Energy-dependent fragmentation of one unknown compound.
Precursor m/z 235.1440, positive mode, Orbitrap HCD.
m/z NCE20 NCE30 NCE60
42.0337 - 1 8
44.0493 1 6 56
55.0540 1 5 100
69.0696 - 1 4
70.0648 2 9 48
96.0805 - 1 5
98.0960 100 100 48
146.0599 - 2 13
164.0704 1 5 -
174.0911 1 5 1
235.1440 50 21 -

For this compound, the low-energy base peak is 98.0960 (C6H12N+) and the high-energy base peak is 55.0540 (C4H7+).
Q: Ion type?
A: [M+H]+
Q: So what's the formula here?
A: C13H18N2O2
Q: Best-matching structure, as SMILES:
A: OC(=O)c1ccccc1NC1CCN(C)CC1
